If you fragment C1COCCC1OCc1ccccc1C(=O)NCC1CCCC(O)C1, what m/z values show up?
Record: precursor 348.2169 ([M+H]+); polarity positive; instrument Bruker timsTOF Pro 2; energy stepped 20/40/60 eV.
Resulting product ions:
mass  rel_int  label
95.0862  16  C7H11+
116.0503  14  C8H6N+
134.0610  70  C8H8NO+
135.0469  37
146.0610  14  C9H8NO+
228.1388  23  C15H18NO+
246.1494  100  C15H20NO2+
348.2172  29  C20H30NO4+
CCS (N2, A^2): 188.3
